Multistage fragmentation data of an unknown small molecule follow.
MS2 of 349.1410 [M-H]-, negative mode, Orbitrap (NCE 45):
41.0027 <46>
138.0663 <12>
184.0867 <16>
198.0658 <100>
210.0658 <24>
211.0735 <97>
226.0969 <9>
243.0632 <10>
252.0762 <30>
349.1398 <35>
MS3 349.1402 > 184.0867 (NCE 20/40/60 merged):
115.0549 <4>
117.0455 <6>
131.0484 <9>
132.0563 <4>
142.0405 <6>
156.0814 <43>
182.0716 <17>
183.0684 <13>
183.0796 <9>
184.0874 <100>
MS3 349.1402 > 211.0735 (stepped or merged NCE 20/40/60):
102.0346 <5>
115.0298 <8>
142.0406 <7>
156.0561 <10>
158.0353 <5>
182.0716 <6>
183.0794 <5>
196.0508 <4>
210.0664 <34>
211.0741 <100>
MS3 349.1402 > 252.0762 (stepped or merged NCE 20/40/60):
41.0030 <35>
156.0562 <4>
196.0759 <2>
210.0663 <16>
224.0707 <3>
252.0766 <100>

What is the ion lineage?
C18H17N6O2- -(C7H7N3O2)-> C11H10N3-
1. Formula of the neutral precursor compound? C18H18N6O2
2. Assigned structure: Cc1nc2c3ccccc3[nH]n2c(=O)c1CCC(=O)Nc1cnn(C)c1
3. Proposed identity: EiM08-38283
